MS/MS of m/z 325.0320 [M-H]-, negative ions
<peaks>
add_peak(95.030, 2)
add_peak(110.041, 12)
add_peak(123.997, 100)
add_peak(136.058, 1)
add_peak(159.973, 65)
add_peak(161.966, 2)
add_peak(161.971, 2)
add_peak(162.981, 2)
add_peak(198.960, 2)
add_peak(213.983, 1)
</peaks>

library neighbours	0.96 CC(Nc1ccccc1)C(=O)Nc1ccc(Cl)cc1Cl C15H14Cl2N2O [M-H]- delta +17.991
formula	C15H13Cl2FN2O
rdbe	9
groups	amide; aniline nitrogen; benzene ring; aryl fluoride; aryl chloride
name	N-(2,4-dichlorophenyl)-2-[(4-fluorophenyl)amino]propanamide
smiles	CC(Nc1ccc(F)cc1)C(=O)Nc1ccc(Cl)cc1Cl
instrument	Bruker timsTOF Pro 2
collision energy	60 eV
ccs	172.6
